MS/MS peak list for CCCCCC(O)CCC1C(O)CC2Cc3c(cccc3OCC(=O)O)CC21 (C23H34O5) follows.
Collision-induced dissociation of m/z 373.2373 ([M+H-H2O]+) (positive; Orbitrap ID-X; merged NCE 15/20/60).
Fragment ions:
355.2264(999) C23H31O3+,243.1017(924) C15H15O3+,197.0961(588) C14H13O+,145.0648(566) C10H9O+,157.0648(541) C11H9O+,203.0703(539) C12H11O3+,67.0542(533) C5H7+,215.0704(465) C13H11O3+,169.0650(449) C12H9O+,95.0855(403) C7H11+,151.1481(370) C11H19+,257.1173(361) C16H17O3+,81.0698(360) C6H9+,191.0702(334) C11H11O3+,156.0569(330) C11H8O+,107.0491(303) C7H7O+,141.0699(289) C11H9+,217.0861(289) C13H13O3+,131.0491(258) C9H7O+,171.0806(249) C12H11O+
